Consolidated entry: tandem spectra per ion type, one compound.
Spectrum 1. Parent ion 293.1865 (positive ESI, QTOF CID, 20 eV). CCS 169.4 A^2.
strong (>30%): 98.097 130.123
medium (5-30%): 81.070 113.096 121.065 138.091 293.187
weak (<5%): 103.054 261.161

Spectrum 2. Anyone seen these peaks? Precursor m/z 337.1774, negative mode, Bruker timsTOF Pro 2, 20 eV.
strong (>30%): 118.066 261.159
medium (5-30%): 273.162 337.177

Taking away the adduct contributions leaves 292.1792 from 293.1865 as [M+H]+, 292.1792 from 337.1774 as [M+HCOO]-.
- Give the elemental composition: C16H24N2O3
- Which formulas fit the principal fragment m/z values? from the [M+H]+ precursor, 138.091 C8H12NO+; 130.123 C7H16NO+; 121.065 C8H9O+; 98.097 C6H12N+; 81.070 C6H9+
- SMILES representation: C1(OC)CCCCC1NC(=O)NC(CO)c1ccccc1
